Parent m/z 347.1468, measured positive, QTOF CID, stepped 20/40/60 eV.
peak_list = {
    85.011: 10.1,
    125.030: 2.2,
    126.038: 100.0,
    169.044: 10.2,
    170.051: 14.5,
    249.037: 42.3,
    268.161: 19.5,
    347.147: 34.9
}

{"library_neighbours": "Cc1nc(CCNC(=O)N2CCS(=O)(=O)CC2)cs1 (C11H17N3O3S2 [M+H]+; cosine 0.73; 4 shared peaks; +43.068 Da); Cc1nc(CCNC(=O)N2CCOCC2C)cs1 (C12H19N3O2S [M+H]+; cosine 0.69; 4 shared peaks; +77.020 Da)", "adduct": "[M+H]+", "candidate_formulas": "C15H26N2O3S2 (+3.0 ppm), C14H21F2N4O2P (+7.2 ppm), C12H22N6O4S (-8.1 ppm); 74 CHNOPSFCl formulas within 10 ppm", "formula": "C15H26N2O3S2", "fragments": "268.161 C14H24N2OS+, 249.037 C8H13N2O3S2+, 126.038 C6H8NS+", "groups": "amide; sulfone; thiazole", "smiles": "CCC(CC)(CC)NC(=O)Cc1sc(CS(C)(=O)=O)nc1C"}
